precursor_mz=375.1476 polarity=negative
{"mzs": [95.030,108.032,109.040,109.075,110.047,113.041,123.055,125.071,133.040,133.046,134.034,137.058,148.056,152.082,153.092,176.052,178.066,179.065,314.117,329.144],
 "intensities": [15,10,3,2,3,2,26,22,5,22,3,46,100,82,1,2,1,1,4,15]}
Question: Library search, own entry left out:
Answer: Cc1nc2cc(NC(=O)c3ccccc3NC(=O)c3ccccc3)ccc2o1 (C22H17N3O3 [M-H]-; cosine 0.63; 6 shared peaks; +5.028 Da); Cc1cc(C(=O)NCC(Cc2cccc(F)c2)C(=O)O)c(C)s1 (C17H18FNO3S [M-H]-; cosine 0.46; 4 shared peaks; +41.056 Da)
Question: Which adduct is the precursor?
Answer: [M+HCOO]-
Question: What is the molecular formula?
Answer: C17H19FN4O2
Question: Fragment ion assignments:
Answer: 152.082 C7H10N3O-; 148.056 C9H7FN-; 133.046 C9H6F-; 125.071 C6H9N2O-; 123.055 C6H7N2O-
Question: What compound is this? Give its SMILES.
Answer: Cn1nc(O)c2c1CN(C(=O)NC1CCc3cc(F)ccc31)CC2
Question: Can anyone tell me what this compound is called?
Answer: N-(5-fluoro-2,3-dihydro-1H-inden-1-yl)-3-hydroxy-1-methyl-1H,4H,5H,6H,7H-pyrazolo[3,4-c]pyridine-6-carboxamide
Question: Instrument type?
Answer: Bruker timsTOF Pro 2
Question: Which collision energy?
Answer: 40 eV
Question: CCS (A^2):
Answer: 252.5
